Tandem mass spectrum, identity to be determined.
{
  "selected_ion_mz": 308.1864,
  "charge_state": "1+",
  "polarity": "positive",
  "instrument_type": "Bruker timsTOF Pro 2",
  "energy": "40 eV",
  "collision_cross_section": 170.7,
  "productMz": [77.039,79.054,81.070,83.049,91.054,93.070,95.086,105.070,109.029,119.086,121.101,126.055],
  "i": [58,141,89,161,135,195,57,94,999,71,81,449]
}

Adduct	[M+H]+
Formula	C17H25NO4
Smiles	Cc1ccc(C(=O)NC(C2CCOCC2)C2(CO)CCC2)o1
